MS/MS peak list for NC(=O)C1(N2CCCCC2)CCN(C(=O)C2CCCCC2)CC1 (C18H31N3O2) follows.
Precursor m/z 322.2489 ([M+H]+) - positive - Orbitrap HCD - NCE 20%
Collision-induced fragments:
abundant [above 30% of base peak]: [277.2276; 322.2489]
less abundant [5-30%]: [109.0758; 127.0864; 212.1758]
low abundance [below 5%]: [98.0962]
